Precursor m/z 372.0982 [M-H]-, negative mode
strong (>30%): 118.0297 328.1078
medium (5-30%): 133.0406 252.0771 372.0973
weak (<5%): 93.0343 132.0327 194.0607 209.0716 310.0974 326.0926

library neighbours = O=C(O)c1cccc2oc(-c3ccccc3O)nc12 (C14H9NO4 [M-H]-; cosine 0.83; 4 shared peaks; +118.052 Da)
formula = C21H15N3O4
class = Organoheterocyclic compounds > Azoles > Triazoles
name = Deferasirox
smiles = O=C(O)c1ccc(-n2nc(-c3ccccc3O)nc2-c2ccccc2O)cc1
instrument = Orbitrap ID-X, MSn scans merged into one pseudo-MS2
collision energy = merged NCE 20/30/40/60
